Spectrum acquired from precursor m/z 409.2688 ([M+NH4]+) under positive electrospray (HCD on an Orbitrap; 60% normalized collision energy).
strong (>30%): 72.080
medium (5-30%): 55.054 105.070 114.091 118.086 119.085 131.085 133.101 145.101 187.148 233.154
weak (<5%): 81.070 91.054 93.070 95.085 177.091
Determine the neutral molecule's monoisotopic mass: 391.2359. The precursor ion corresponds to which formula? C22H37N2O5+. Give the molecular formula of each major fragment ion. 233.154 C15H21O2+, 118.086 C5H12NO2+, 114.091 C6H12NO+, 105.070 C8H9+, 72.080 C4H10N+. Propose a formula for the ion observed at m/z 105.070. C8H9+. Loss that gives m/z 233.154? C7H16N2O3. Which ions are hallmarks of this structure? 72.080 = valine immonium. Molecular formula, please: C22H33NO5. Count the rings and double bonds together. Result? 7. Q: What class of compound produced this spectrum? Organoheterocyclic compounds / Naphthofurans. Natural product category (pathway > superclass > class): Terpenoids > Sesquiterpenoids. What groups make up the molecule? ester, lactone, amide. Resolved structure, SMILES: CC(=O)NC(C(=O)OC1CCC(C)(C)C2CC=C3C(=O)OCC3C12C)C(C)C. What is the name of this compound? Berkedrimane A.
